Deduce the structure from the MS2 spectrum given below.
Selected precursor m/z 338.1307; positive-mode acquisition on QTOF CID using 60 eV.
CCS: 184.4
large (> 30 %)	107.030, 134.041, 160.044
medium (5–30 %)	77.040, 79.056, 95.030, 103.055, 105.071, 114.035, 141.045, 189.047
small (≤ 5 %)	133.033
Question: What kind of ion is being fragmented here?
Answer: [M+H]+
Question: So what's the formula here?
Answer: C19H16FN3O2
Question: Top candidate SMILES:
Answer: CCc1ccc(NC(=O)c2nn(-c3ccc(F)cc3)ccc2=O)cc1
